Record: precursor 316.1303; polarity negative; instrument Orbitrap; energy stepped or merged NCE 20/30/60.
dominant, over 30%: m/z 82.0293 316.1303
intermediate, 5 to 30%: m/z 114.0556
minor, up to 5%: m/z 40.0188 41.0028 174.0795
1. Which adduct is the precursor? [M-H]-
2. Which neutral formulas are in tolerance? C16H19N3O4 (+0.1 ppm), C14H21F2N3OS (+0.7 ppm), C8H21ClFN7O3 (-0.8 ppm), C9H19N9O2S (-2.1 ppm), C17H15N7 (-4.2 ppm); 20 CHNOPSFCl formulas within 5 ppm
3. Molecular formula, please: C16H19N3O4
4. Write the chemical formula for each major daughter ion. 114.0556 C5H8NO2-, 82.0293 C4H4NO-, 40.0188 C2H2N-
5. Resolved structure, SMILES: c1(C)cc(-n2c(C)cc(C(=O)N3CCCC3C(=O)O)c2C)no1
